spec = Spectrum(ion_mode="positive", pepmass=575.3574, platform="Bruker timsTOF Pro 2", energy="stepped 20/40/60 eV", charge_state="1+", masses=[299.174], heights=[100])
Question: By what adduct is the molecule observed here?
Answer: [2M+Na]+
Question: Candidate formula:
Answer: C16H24N2O2
Question: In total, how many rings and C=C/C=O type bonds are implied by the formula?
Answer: 6
